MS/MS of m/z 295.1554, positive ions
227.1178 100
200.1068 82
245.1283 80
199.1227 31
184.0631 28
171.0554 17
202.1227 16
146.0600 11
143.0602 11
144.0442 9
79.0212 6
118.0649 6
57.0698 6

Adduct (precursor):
[M+H-H2O]+
Candidate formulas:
C8H22FN8O2P (-0.2 ppm), C17H20N4O2 (+0.2 ppm), C14H24ClF3N2 (+2.2 ppm), C14H21FN4O3 (-3.5 ppm); 15 CHNOPSFCl formulas within 5 ppm
Elemental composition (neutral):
C17H20N4O2
Peak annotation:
227.1178 C14H15N2O+; 200.1068 C13H14NO+; 199.1227 C13H15N2+
Contained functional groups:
amide, benzene ring, indole, pyrazole
Chemical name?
2-((1-isobutyl-1H-indol-4-yl)oxy)-N-(1H-pyrazol-3-yl)acetamide
Output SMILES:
CC(C)Cn1ccc2c(OCC(=O)Nc3ccn[nH]3)cccc21
Instrument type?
Orbitrap ID-X
Energy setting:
45% (normalized)
